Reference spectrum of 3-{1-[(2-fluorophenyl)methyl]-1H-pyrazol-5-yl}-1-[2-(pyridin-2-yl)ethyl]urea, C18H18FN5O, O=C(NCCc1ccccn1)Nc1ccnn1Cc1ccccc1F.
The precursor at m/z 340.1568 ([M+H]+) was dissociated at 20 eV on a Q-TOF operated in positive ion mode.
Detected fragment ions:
mz,intensity,formula
218.073,100,C11H9FN3O+
192.094,5,C10H11FN3+
149.072,10,C8H9N2O+
123.092,98,C7H11N2+
109.045,21,C7H6F+
106.066,17,C7H8N+
